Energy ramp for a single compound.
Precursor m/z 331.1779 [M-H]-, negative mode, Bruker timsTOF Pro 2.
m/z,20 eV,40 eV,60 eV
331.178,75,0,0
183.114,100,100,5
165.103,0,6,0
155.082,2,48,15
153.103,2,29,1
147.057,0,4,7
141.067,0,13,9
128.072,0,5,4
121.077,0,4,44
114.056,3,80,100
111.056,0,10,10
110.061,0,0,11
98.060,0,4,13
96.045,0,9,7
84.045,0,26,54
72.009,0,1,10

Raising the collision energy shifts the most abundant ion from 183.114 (C9H15N2O2-) to 114.056 (C5H8NO2-).
Note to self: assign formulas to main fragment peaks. 183.114 C9H15N2O2-, 155.082 C7H11N2O2-, 153.103 C8H13N2O-, 141.067 C6H9N2O2-, 121.077 C7H9N2-, 114.056 C5H8NO2-, 110.061 C6H8NO-, 98.060 C5H8NO-. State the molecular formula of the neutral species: C17H24N4O3. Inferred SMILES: Cc1ccc(NC(=O)N2CCN(C(=O)C3CCCO3)CC2)c(C)n1.
